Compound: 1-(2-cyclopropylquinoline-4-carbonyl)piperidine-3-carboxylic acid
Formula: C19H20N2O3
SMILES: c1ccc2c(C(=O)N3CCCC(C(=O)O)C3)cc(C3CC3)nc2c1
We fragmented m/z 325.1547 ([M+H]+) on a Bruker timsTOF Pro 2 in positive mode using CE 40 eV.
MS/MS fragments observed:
major [> 30 %]: 170.0971 [C12H12N+]	325.1551 [C19H21N2O3+]
moderate [5–30 %]: 168.0818 [C12H10N+]	169.0892 [C12H11N+]	198.0912 [C13H12NO+]
minor [≤ 5 %]: 128.0503 [C9H6N+]	129.0576 [C9H7N+]	142.0664 [C10H8N+]	167.0736 [C12H9N+]	196.0762 [C13H10NO+]	297.1602 [C18H21N2O2+]
CCS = 177.8
